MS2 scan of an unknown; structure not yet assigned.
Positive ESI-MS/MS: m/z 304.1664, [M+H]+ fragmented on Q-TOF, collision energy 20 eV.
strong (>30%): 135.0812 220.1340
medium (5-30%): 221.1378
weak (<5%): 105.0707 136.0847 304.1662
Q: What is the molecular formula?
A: C16H21N3O3
Q: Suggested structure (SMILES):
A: COCc1ccc(CN2CC(O)CC2c2nc(C)no2)cc1
Q: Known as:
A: (3R,5R)-1-{[4-(methoxymethyl)phenyl]methyl}-5-(3-methyl-1,2,4-oxadiazol-5-yl)pyrrolidin-3-ol
